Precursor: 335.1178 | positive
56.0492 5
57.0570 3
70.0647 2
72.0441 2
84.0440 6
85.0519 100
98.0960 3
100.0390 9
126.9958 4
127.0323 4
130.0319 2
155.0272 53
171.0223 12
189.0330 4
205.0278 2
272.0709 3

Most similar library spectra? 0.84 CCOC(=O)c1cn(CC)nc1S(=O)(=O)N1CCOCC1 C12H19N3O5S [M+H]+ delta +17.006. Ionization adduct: [M+Na]+. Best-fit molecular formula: C18H17FN2O2. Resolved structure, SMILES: CC(=O)Nc1cccc(NC(=O)C2(c3ccc(F)cc3)CC2)c1. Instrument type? Orbitrap ID-X. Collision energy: NCE 45%.
